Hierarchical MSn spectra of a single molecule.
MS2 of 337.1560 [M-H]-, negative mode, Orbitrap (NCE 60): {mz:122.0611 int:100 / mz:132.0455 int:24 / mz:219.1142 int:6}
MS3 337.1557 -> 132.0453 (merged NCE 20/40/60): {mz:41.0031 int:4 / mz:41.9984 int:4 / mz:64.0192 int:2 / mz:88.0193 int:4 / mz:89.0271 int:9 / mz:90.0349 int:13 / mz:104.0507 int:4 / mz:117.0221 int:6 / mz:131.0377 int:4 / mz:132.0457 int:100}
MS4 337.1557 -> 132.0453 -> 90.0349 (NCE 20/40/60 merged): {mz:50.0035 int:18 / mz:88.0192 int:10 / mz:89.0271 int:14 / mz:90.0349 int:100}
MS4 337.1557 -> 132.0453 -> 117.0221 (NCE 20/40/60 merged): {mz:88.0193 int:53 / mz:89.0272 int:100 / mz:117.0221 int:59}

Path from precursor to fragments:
C20H21N2O3- -(C12H15NO2)-> C8H6NO- -(C2H2O)-> C6H4N-
C20H21N2O3- -(C12H15NO2)-> C8H6NO- -(CH3)-> C7H3NO-
FORMULA	C20H22N2O3
SMILES	Cc1ccc(NC(=O)C2CCCN2C(=O)Cc2ccccc2)c(O)c1
